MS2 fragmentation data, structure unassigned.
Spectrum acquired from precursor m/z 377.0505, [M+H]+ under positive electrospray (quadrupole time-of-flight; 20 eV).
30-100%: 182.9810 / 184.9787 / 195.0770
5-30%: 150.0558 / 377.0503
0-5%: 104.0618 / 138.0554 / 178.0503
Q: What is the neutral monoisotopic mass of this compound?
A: 376.0423
Q: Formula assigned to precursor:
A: C17H18BrN2O3+
Q: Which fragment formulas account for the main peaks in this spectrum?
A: 195.0770 C9H11N2O3+; 182.9810 C8H8Br+; 178.0503 C9H8NO3+; 150.0558 C8H8NO2+
Q: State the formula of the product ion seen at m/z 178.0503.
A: C9H8NO3+
Q: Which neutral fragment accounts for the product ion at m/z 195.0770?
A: C8H7Br
Q: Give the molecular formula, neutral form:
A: C17H17BrN2O3
Q: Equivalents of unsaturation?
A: 10
Q: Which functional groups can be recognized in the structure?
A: amide; benzene ring; aryl bromide
Q: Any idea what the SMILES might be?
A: NC(=O)COc1ccc(C(=O)NC(C)c2ccc(Br)cc2)cc1
